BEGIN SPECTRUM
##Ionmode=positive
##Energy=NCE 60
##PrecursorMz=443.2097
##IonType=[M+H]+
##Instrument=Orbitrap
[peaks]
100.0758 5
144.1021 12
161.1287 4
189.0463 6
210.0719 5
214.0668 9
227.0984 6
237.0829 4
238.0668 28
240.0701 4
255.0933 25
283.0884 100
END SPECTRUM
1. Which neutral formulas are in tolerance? C17H31N8O2PS (-0.9 ppm), C23H27FN4O4 (+1.8 ppm), C26H26N4O3 (+4.4 ppm), C16H30N10OS2 (-4.8 ppm), C19H33ClF2N2O5 (-4.9 ppm); 74 CHNOPSFCl formulas within 5 ppm
2. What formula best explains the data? C23H27FN4O4
3. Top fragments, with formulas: 283.0884 C16H12FN2O2+; 255.0933 C15H12FN2O+; 238.0668 C15H9FNO+; 227.0984 C14H12FN2+; 210.0719 C14H9FN+; 161.1287 C7H17N2O2+; 144.1021 C7H14NO2+; 100.0758 C5H10NO+
4. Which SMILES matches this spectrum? Cc1[nH]c(C=C2C(=O)Nc3ccc(F)cc32)c(C)c1C(=O)NCC(O)CN1CCOCC1
